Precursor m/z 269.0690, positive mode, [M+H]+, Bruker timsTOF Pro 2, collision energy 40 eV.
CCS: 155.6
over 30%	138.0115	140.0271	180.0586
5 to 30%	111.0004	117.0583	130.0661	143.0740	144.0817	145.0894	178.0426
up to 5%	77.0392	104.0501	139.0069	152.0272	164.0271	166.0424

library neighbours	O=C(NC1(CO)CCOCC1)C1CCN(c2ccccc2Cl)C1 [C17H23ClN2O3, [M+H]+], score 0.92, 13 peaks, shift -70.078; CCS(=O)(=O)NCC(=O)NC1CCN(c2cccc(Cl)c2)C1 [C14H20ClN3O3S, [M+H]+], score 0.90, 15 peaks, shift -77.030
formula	C12H13ClN2O3
diagnostic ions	77.0392 = phenyl
smiles	O=C(O)C(=O)NC1CCN(c2ccccc2Cl)C1
name	{[1-(2-chlorophenyl)pyrrolidin-3-yl]carbamoyl}formic acid
